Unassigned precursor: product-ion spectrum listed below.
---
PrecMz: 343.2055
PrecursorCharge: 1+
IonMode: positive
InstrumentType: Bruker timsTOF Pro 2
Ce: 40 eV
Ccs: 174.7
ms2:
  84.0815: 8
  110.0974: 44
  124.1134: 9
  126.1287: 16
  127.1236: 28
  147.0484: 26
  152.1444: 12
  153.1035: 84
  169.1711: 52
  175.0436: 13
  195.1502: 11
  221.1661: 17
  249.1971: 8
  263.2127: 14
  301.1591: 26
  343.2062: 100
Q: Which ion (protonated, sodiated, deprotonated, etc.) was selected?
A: [M+H]+
Q: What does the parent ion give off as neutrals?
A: C3H6 (propene) to 301.1591
Q: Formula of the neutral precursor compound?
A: C17H30N2O3S
Q: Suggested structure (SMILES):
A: CC(C)N1C2CCC1CN(C(=O)CC1(CS(C)(=O)=O)CC1)CC2
